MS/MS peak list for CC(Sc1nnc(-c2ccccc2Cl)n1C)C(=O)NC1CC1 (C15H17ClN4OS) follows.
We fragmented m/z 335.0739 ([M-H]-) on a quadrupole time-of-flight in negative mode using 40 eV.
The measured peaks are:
> 98.0045 = 0.188
> 119.0528 = 0.107
> 180.9733 = 0.077
> 224.0050 = 1.000 C9H7ClN3S-
